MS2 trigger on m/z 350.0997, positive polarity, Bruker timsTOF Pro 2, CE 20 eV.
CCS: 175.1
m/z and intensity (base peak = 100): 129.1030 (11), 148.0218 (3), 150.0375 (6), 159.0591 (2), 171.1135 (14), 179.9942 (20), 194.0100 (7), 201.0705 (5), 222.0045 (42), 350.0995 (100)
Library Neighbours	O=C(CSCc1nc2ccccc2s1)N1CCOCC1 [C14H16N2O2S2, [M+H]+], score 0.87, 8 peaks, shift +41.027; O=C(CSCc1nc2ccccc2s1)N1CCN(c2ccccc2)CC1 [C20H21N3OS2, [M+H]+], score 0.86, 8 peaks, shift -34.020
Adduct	[M+H]+
Formula	C16H19N3O2S2
Rdbe	9
Smiles	CC(=O)N1CCN(C(=O)CSCc2nc3ccccc3s2)CC1
